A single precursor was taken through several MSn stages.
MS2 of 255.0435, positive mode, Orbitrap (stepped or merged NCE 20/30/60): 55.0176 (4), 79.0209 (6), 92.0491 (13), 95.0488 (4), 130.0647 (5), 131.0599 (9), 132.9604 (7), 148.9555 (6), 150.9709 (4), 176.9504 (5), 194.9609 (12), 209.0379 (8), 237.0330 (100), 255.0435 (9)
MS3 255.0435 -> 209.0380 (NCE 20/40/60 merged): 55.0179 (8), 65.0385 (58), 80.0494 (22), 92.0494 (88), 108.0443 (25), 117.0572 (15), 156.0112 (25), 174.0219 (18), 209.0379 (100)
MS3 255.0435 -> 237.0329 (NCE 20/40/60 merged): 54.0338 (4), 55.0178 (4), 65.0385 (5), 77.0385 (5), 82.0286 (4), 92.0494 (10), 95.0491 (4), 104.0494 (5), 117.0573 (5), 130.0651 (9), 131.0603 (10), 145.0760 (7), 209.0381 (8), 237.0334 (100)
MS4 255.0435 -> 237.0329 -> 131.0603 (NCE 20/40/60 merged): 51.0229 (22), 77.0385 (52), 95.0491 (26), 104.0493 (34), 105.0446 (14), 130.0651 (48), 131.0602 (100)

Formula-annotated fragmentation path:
C10H11N2O4S+ -(CH2O2)-> C9H9N2O2S+
C10H11N2O4S+ -(H2O)-> C10H9N2O3S+ -(C2H2O3S)-> C8H7N2+
Question: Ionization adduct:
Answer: [M+H]+
Question: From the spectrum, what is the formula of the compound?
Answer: C10H10N2O4S
Question: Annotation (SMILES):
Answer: O=C(O)CCC1=NS(=O)(=O)c2ccccc2N1
